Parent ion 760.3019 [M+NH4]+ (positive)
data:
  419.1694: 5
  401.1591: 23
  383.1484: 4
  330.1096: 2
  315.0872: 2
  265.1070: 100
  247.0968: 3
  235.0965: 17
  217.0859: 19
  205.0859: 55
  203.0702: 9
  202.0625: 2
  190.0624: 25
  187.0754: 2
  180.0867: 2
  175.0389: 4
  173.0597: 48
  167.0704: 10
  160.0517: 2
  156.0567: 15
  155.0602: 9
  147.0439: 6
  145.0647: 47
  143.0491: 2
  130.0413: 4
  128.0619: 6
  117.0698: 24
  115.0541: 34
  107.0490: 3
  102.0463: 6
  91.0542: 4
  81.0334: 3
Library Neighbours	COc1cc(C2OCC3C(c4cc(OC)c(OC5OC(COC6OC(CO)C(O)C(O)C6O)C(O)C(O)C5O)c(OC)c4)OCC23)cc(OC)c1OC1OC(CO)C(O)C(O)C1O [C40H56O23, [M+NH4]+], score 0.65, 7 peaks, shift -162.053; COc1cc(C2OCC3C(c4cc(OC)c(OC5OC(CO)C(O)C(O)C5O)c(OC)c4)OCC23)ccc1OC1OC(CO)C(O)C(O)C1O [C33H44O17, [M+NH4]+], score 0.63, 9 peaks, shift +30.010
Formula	C34H46O18
Precursor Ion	C34H50NO18+
Class	Lignan glycosides
Smiles	COc1cc(C2OCC3C(c4cc(OC)c(OC5OC(CO)C(O)C(O)C5O)c(OC)c4)OCC23)cc(OC)c1OC1OC(CO)C(O)C(O)C1O
Name	Liriodendrin
Instrument	Orbitrap ID-X, MSn scans merged into one pseudo-MS2
Collision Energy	merged NCE 15/20/40/60
